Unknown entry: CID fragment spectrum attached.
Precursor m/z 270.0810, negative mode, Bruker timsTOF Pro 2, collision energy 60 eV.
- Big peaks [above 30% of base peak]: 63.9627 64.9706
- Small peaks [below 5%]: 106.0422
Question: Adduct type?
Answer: [M-H]-
Question: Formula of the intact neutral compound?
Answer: C12H17NO4S
Question: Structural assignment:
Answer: CCN(CC)S(=O)(=O)c1cc(C(=O)O)ccc1C
Question: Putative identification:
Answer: 3-(diethylsulfamoyl)-4-methylbenzoic acid
